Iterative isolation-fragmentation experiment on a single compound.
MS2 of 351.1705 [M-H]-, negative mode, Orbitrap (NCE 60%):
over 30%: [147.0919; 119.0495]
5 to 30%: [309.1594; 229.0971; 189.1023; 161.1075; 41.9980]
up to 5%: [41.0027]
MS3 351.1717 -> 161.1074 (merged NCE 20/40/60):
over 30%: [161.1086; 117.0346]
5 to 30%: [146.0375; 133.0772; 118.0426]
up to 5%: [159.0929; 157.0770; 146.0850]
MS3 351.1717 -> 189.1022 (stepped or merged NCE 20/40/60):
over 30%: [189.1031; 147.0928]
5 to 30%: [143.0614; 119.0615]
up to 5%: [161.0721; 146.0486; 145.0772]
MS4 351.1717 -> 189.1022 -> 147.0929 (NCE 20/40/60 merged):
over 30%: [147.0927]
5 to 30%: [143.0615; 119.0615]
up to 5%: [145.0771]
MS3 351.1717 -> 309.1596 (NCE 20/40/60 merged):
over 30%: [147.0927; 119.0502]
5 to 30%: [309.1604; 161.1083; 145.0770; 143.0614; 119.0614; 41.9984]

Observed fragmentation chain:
C21H23N2O3- -(C11H10O3)-> C10H13N2-
C21H23N2O3- -(C10H10O2)-> C11H13N2O- -(C2H2O)-> C9H11N2-
C21H23N2O3- -(C2H2O)-> C19H21N2O2-
{"formula": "C21H24N2O3", "smiles": "COc1ccc(CCC(=O)Nc2ccc3c(c2)N(C(C)=O)CCC3)cc1"}
